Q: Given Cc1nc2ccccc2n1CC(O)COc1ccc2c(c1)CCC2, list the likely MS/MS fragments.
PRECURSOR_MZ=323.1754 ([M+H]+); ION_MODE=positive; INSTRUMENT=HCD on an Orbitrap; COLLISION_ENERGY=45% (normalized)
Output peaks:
High, over 30%: 132.068 [C8H8N2+],133.076 [C8H9N2+],146.084 [C9H10N2+],323.176 [C20H23N2O2+] | Mid, 5 to 30%: 117.070 [C9H9+],131.060 [C8H7N2+],145.076 [C9H9N2+],145.101 [C11H13+],147.080 [C10H11O+],173.095 [C12H13O+],173.108 [C11H13N2+],175.087 [C10H11N2O+] | Low, up to 5%: 91.054 [C7H7+],119.085 [C9H11+],145.065 [C10H9O+],189.102 [C11H13N2O+]
